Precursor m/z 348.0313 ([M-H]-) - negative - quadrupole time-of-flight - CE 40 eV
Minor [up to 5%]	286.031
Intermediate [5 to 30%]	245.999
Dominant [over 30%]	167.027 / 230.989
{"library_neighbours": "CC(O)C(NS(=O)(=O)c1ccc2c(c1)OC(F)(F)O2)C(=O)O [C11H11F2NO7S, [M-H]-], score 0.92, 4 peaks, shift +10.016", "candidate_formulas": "C13H16ClNO6S (-0.3 ppm), C17H8ClN5O2 (+5.5 ppm), C17H7F4NO3 (+6.8 ppm); 118 CHNOPSFCl formulas within 10 ppm", "formula": "C13H16ClNO6S", "precursor_ion": "C13H15ClNO6S-", "smiles": "c1(S(=O)(=O)NC(C(=O)O)C(C)O)cc(Cl)c2c(c1)CC(C)O2"}
